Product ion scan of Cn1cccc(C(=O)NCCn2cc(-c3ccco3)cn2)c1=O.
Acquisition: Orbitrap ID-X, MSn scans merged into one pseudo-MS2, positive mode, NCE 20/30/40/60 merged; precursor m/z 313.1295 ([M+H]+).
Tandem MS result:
313.129 12 C16H17N4O3+
235.108 3
179.081 100 C9H11N2O2+
154.049 34
151.086 7 C8H11N2O+
136.039 8 C7H6NO2+
135.055 49 C7H7N2O+
96.044 3 C5H6NO+
80.049 7 C5H6N+
78.034 3 C5H4N+
53.038 5
45.033 7
